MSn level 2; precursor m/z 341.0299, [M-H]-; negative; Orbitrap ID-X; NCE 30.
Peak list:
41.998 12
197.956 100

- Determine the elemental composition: C17H15BrN2O
- Structure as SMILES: Cc1cc2cc(CNC(=O)c3ccc(Br)cc3)ccc2[nH]1
